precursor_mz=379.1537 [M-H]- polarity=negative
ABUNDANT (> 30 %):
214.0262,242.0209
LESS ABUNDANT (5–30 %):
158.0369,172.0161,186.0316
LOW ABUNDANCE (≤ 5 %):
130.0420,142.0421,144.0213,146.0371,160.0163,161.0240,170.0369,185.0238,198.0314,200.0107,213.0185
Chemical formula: C23H24O5
Structure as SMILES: C(C=C(C)C)CC(C)=CCOc1ccc2oc3cc(O)cc(O)c3c(=O)c2c1
What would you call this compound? 7-[(2E)-3,7-dimethylocta-2,6-dienoxy]-1,3-dihydroxyxanthen-9-one
MS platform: Orbitrap ID-X
Collision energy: NCE 60%
